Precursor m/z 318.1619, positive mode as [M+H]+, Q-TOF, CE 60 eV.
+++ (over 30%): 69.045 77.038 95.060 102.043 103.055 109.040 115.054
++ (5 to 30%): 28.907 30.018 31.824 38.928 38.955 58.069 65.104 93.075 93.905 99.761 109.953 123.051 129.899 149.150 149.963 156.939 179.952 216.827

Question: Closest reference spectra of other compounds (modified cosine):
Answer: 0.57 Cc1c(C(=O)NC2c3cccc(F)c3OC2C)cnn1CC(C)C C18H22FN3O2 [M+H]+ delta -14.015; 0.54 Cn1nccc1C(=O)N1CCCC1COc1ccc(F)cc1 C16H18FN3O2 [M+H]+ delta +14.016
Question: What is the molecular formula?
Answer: C17H20FN3O2
Question: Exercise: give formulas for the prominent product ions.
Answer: 123.051 C7H6FN+, 109.040 C5H5N2O+, 69.045 C3H5N2+
Question: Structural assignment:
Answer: CC(C(=O)NC1(c2ccc(F)cc2)CCOCC1)n1cccn1
